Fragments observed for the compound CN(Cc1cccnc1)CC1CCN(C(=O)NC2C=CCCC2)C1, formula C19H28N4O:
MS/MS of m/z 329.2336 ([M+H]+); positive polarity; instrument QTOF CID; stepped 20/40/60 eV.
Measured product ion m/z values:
65.0389=4% [C5H5+]  79.0543=5% [C6H7+]  81.0701=15% [C6H9+]  82.0651=3% [C5H8N+]  84.0810=12% [C5H10N+]  92.0496=85% [C6H6N+]  94.0653=31% [C6H8N+]  113.1076=5% [C6H13N2+]  125.0714=2% [C6H9N2O+]  135.0921=42% [C8H11N2+]  139.0870=3% [C7H11N2O+]  156.1134=5% [C7H14N3O+]  173.1081=29% [C11H13N2+]  175.1228=2% [C11H15N2+]  206.1658=41% [C12H20N3+]  232.1450=40% [C13H18N3O+]  249.1716=100% [C13H21N4O+]  329.2338=35% [C19H29N4O+]
CCS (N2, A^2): 180.4
